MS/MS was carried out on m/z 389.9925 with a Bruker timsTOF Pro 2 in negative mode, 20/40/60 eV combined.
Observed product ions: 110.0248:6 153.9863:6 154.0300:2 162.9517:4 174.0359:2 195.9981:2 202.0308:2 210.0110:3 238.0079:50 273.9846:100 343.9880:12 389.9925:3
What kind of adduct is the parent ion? [M+HCOO]-. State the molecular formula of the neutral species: C12H9Cl2F4NO2. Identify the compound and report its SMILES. O=C(c1cc(F)c(Cl)cc1Cl)N1CCC(O)(C(F)(F)F)C1. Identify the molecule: 1-(2,4-dichloro-5-fluorobenzoyl)-3-(trifluoromethyl)pyrrolidin-3-ol.
